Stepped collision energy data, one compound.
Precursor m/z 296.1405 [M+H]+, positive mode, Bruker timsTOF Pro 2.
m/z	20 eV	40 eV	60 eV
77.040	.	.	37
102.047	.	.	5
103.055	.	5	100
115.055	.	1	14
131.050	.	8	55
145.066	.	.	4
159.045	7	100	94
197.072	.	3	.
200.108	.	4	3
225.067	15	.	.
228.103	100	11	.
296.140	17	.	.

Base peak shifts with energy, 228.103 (C14H14NO2+) first, then 103.055 (C8H7+) at the top of the ramp.
{"fragments": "228.103 C14H14NO2+; 225.067 C13H9N2O2+; 159.045 C10H7O2+; 131.050 C9H7O+; 115.055 C9H7+; 103.055 C8H7+; 77.040 C6H5+", "formula": "C17H17N3O2", "smiles": "O=C(c1oc2ccccc2c1Cn1cccn1)N1CCCC1"}
